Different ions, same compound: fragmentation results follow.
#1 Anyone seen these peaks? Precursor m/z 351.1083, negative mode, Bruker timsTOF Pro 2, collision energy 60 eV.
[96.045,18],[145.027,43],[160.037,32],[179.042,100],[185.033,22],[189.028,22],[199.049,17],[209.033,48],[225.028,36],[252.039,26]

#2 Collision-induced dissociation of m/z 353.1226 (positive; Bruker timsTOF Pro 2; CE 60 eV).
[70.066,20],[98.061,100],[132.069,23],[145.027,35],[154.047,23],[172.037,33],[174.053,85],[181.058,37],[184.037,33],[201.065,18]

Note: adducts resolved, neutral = 352.1156 from 351.1083 as [M-H]-; 352.1153 from 353.1226 as [M+H]+.
Q: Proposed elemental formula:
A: C16H15F3N4O2
Q: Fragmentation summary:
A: from the [M-H]- precursor, 252.039 C11H5F3N3O-, 209.033 C10H4F3N2-, 145.027 C7H4F3-, 96.045 C5H6NO-
Q: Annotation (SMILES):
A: c1(NC(=O)C2CCCC(=O)N2)cnn(-c2ccc(C(F)(F)F)cc2)c1
